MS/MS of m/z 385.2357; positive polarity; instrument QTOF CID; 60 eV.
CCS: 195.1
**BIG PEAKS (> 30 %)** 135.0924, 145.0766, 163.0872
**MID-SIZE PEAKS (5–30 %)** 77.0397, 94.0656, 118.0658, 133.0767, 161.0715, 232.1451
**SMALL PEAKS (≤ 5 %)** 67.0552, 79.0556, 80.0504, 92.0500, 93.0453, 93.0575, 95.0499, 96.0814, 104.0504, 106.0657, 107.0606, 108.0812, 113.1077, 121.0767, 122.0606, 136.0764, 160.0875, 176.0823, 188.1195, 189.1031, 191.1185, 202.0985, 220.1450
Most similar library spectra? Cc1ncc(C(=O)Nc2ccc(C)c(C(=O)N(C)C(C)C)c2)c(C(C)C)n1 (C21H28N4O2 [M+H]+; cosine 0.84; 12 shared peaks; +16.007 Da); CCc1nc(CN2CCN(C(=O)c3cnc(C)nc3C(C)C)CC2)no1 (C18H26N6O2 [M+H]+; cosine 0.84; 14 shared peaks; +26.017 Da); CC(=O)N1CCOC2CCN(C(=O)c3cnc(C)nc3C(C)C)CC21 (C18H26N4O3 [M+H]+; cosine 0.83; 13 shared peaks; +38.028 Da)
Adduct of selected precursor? [M+H]+
Elemental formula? C20H28N6O2
Can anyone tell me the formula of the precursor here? C20H29N6O2+
Annotate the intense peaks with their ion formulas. 163.0872 C9H11N2O+; 145.0766 C9H9N2+; 135.0924 C8H11N2+
In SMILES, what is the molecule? Cc1ncc(C(=O)N2CCCN(Cc3noc(C4CC4)n3)CC2)c(C(C)C)n1
Identity: 1-[(5-cyclopropyl-1,2,4-oxadiazol-3-yl)methyl]-4-[2-methyl-4-(propan-2-yl)pyrimidine-5-carbonyl]-1,4-diazepane
